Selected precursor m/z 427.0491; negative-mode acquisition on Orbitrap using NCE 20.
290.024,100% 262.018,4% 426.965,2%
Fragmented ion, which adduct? [M+Cl]-. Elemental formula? C16H14ClFN6O3. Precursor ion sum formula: C16H14Cl2FN6O3-. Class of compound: Azoles / Tetrazoles. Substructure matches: carboxylic acid, primary amine, benzene ring, pyridine, aryl fluoride, aryl chloride. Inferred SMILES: NC(CC(=O)O)Cn1nnc(-c2ccc(Oc3ncc(Cl)cc3F)cc2)n1.
